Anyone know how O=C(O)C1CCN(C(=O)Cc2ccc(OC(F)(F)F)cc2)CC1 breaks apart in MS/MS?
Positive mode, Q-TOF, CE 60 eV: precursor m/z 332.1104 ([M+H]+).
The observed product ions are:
68.9954 8 CF3+
83.0295 4
84.0815 14 C5H10N+
94.0656 3 C6H8N+
109.0450 37
112.0759 7 C6H10NO+
175.0370 100 C8H6F3O+
CCS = 173.3
